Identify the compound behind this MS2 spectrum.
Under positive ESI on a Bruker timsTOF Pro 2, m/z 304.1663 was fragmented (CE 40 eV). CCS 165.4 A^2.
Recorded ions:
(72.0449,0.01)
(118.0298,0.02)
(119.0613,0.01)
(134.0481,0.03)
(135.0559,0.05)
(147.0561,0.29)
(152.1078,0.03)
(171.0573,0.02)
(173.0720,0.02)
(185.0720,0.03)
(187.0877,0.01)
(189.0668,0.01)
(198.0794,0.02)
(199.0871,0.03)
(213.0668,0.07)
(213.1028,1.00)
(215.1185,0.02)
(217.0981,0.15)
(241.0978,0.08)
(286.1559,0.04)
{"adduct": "[M+H]+", "formula": "C16H21N3O3", "groups": "amide; alcohol; aniline nitrogen; pyridine; piperidine; furan", "smiles": "CN(C)C(=O)CC1(O)CCCN(c2nccc3occc23)C1", "name": "2-(1-{furo[3,2-c]pyridin-4-yl}-3-hydroxypiperidin-3-yl)-N,N-dimethylacetamide"}
